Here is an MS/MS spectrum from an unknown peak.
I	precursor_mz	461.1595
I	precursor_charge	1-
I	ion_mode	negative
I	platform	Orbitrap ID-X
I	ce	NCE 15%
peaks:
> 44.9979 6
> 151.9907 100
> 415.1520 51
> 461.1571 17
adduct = [M+HCOO]-
formula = C21H25ClN4O3
name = Androgen receptor antagonist 1
smiles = CC1(C)C(NC(=O)c2cnn(CCO)c2)C(C)(C)C1Oc1ccc(C#N)c(Cl)c1
